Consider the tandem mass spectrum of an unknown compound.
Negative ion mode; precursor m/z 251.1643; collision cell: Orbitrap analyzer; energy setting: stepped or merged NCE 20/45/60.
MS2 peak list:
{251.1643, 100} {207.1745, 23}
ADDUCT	[M-H]-
NEUTRAL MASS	252.1725
NEUTRAL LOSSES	CO2 (carbon dioxide) to 207.1745
FORMULA	C15H24O3
RDBE	4
NP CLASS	Terpenoids > Sesquiterpenoids
SMILES	C=C(C(=O)O)C1CCC2(C)CCCC(C)(O)C2C1
NAME	ilicic acid
REPORTED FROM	Dittrichia viscosa, Dittrichia graveolens, Laggera pterodonta, Laggera crispata and 14 more
